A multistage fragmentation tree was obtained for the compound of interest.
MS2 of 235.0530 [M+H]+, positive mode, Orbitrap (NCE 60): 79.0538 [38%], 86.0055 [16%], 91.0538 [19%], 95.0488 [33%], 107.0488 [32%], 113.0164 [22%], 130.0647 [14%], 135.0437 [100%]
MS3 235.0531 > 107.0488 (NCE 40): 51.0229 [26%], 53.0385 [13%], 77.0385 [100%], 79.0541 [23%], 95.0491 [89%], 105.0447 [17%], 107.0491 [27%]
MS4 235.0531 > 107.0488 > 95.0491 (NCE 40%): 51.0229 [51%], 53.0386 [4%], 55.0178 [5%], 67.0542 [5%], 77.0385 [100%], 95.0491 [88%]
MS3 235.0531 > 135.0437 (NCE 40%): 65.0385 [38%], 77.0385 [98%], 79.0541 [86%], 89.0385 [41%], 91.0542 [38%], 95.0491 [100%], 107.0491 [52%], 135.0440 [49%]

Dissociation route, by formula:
C11H11N2O2S+ -(C4H4N2OS)-> C7H7O+ -(C)-> C6H7O+
C11H11N2O2S+ -(C3H4N2S)-> C8H7O2+
Formula: C11H10N2O2S. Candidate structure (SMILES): Nc1ncc(Cc2cccc(C(=O)O)c2)s1.
